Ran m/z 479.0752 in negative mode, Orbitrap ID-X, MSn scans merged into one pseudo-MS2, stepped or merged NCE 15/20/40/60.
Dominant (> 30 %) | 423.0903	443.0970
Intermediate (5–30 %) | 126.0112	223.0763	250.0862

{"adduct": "[M+Cl]-", "candidate_formulas": "C16H25Cl2F2N4O2P (-0.5 ppm), C23H19ClF2N2O3 (+1.3 ppm), C22H19F2N2O4P (+1.7 ppm), C16H16ClF3N8O2 (+4.8 ppm); 171 CHNOPSFCl formulas within 5 ppm", "formula": "C23H19ClF2N2O3", "class": "Benzene and substituted derivatives / Benzoyl derivatives", "smiles": "O=C(Nc1ccc(Cl)cc1)C1CN(C(=O)c2cccc(-c3ccco3)c2)CC(F)(F)C1"}
